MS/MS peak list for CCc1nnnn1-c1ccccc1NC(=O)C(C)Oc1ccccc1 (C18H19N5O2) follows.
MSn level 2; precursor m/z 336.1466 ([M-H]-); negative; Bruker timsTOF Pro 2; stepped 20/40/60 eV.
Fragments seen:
- 30-100%: 93.035 [C6H5O-]	336.147 [C18H18N5O2-]	145.076
- 5-30%: 132.032	199.087	160.088	130.053	214.098	236.122	132.057	131.049 [C9H7O-]	170.072
- 0-5%: 159.080	144.056 [C8H6N3-]	143.062	186.066	293.128	158.035	155.048
CCS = 179.3
